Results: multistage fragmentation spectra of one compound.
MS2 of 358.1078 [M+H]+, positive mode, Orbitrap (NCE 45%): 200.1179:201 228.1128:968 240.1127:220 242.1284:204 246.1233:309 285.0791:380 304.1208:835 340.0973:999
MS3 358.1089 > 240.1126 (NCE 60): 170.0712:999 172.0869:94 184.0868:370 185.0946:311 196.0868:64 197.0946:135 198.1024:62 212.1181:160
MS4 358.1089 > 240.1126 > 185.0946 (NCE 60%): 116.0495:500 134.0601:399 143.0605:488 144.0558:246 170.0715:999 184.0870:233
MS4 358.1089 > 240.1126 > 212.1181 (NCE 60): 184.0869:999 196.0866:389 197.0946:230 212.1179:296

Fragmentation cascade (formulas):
C16H22Cl2N3O2+ -(C2H8Cl2O)-> C14H14N3O+ -(C3H3O)-> C11H11N3+
C16H22Cl2N3O2+ -(C2H8Cl2O)-> C14H14N3O+ -(CO)-> C13H14N3+
Question: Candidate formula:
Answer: C16H21Cl2N3O2
Question: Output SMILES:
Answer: Cn1c(CCCC(=O)O)nc2cc(N(CCCl)CCCl)ccc21
Question: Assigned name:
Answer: Bendamustine
